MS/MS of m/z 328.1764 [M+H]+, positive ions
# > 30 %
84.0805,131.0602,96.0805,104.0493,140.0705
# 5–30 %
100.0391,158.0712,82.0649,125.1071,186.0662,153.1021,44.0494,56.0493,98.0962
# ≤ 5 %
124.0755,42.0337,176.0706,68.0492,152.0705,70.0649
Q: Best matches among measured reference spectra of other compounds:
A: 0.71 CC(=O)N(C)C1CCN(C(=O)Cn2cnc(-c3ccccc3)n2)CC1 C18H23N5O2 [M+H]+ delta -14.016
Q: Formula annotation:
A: C17H21N5O2
Q: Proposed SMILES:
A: CNC(=O)C1CCCCN1C(=O)Cn1cnc(-c2ccccc2)n1
Q: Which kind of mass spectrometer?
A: Orbitrap ID-X
Q: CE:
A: NCE 60
